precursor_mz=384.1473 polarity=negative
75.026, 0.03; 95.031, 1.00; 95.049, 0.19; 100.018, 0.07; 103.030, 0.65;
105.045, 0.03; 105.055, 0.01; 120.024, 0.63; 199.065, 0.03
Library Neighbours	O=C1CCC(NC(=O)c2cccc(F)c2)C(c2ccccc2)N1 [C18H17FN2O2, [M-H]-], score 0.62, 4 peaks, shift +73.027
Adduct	[M+HCOO]-
Formula	C18H18FN5O
Fragments	120.024 C7H3FN-; 105.045 C6H5N2-; 103.030 C6H3N2-; 100.018 C7H2N-; 95.031 C6H4F-
Smiles	Cc1nn(C)cc1NC(=O)NC(c1cccc(F)c1)c1ccccn1
Name	3-(1,3-dimethyl-1H-pyrazol-4-yl)-1-[(3-fluorophenyl)(pyridin-2-yl)methyl]urea
Instrument	Bruker timsTOF Pro 2
Collision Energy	60 eV
Ccs	197.6
